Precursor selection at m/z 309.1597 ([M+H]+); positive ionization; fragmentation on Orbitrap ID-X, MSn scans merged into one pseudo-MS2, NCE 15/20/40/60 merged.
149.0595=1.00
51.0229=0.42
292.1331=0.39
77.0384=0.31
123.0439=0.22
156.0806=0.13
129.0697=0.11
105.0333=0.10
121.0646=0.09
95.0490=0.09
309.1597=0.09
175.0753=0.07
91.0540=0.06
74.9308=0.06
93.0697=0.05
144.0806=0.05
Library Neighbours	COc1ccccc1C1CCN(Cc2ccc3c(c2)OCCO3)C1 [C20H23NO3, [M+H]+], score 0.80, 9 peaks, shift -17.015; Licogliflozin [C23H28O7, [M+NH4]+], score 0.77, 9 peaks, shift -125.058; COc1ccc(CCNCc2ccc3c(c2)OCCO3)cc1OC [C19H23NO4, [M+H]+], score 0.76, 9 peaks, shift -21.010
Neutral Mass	308.1525
Candidate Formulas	C19H20N2O2 (-0.2 ppm), C10H22FN6O2P (-0.5 ppm), C9H18F2N8O2 (+1.1 ppm), C12H20N8S (-2.4 ppm), C13H26Cl2N4 (-3.3 ppm); 14 CHNOPSFCl formulas within 5 ppm
Formula	C19H20N2O2
Precursor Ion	C19H21N2O2+
Fragments	292.1331 C19H18NO2+, 149.0595 C9H9O2+, 77.0384 C6H5+
Neutral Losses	H3N (ammonia) to 292.1331
Smiles	c12cc(CNCCc3c[nH]c4ccccc34)ccc1OCCO2
Name	N-(2,3-dihydro-1,4-benzodioxin-6-ylmethyl)-2-(1H-indol-3-yl)ethanamine
